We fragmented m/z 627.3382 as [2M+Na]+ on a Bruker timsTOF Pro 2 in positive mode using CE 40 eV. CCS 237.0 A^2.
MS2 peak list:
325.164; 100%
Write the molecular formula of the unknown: C16H22N4O2
